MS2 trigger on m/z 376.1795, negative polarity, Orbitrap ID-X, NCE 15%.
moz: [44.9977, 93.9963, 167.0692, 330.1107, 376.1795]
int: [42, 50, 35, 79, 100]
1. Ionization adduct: [M+Cl]-
2. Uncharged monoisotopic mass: 341.2103
3. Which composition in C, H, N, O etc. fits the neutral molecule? C20H27N3O2
4. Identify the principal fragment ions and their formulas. 167.0692 C7H9N3O2-
5. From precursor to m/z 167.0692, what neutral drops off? C13H18Cl
6. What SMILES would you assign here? CC1(CNC(=O)N2CC(=O)NC3CCCCC32)Cc2ccccc2C1
